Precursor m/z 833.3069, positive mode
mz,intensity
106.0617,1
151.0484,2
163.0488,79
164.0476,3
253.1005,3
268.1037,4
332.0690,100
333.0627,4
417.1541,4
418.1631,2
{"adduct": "[2M+H]+", "formula": "C18H23F3N4O2S", "smiles": "c1(NCc2nccn2CC(F)(F)F)cc(S(=O)(=O)N2CCCCC2)ccc1C", "instrument": "Bruker timsTOF Pro 2", "collision_energy": "60 eV", "ccs": "267.5"}
